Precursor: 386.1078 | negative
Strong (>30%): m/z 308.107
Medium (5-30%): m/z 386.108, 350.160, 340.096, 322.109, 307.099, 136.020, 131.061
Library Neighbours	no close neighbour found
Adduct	[M-H]-
Neutral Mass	387.1165
Candidate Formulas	C15H24F3NO3S2 (+0.3 ppm), C18H18FN5O2S (-3.7 ppm), C15H28Cl2NO4P (+4.6 ppm); 65 CHNOPSFCl formulas within 5 ppm
Formula	C18H18FN5O2S
Precursor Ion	C18H17FN5O2S-
Fragments	308.107 C17H13FN4O-, 307.099 C17H12FN4O-
Groups	methoxy, aniline nitrogen, benzene ring, aryl fluoride
Name	Atuveciclib
Smiles	COc1cc(F)ccc1-c1ncnc(Nc2cccc(CS(C)(=N)=O)c2)n1
Instrument	Orbitrap ID-X
Collision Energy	30% (normalized)
